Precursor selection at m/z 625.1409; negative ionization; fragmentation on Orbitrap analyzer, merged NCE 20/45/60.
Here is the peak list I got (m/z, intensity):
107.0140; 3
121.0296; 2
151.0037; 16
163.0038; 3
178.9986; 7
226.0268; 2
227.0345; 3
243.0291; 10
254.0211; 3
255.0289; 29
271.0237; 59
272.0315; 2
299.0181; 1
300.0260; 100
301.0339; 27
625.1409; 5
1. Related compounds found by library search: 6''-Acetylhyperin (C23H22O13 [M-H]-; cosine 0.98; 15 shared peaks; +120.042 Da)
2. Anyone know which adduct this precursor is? [M-H]-
3. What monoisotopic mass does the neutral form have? 626.1483
4. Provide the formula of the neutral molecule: C27H30O17
5. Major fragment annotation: 301.0339 C15H9O7-, 300.0260 C15H8O7-, 271.0237 C14H7O6-, 255.0289 C14H7O5-, 151.0037 C7H3O4-
6. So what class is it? Flavonoid glycosides
7. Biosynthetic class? Shikimates and Phenylpropanoids; Flavonoids
8. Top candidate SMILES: O=c1c(OC2OC(CO)C(OC3OC(CO)C(O)C(O)C3O)C(O)C2O)c(-c2ccc(O)c(O)c2)oc2cc(O)cc(O)c12
9. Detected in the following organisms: Prunus persica, Prunus dulcis, Prunus avium
